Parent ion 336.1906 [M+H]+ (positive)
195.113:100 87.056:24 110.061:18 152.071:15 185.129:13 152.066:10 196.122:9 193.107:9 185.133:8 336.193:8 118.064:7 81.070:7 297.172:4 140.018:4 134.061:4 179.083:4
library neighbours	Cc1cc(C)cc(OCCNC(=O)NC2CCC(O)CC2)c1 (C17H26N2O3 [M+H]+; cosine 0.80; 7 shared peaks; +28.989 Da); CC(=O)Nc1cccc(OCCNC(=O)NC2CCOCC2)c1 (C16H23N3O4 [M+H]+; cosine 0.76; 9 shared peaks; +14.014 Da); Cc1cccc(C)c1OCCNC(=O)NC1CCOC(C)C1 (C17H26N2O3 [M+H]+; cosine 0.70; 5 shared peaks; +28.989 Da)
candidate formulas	C17H25N3O4 (-3.5 ppm), C10H25ClF3N7 (+6.3 ppm), C18H21N7 (-7.5 ppm); 27 CHNOPSFCl formulas within 10 ppm
formula	C17H25N3O4
fragments	195.113 C10H15N2O2+; 185.129 C9H17N2O2+; 152.071 C8H10NO2+; 134.061 C8H8NO+; 118.064 C8H8N+; 110.061 C6H8NO+; 87.056 C3H7N2O+; 81.070 C6H9+
smiles	C(CNC(=O)NC1CCC(O)CC1)Oc1cccc(NC(C)=O)c1
name	N-[3-(2-{[(4-hydroxycyclohexyl)carbamoyl]amino}ethoxy)phenyl]acetamide
instrument	Bruker timsTOF Pro 2
collision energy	stepped 20/40/60 eV
ccs	179.9
